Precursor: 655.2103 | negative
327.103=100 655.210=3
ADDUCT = [2M-H]-
FORMULA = C14H20N2O5S
INSTRUMENT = Bruker timsTOF Pro 2
COLLISION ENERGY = 20 eV
CCS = 248.3
